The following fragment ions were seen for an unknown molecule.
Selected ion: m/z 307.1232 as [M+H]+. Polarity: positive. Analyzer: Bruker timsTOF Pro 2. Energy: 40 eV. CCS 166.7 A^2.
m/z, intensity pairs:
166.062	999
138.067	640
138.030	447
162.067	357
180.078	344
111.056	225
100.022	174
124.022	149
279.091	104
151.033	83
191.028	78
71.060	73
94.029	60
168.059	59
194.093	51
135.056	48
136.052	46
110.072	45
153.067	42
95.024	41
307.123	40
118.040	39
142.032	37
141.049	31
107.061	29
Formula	C14H18N4O2S
Groups	aniline nitrogen, morpholine, thiazole, pyrimidine
Smiles	CCOc1cc(N2CCOC(c3nc(C)cs3)C2)ncn1
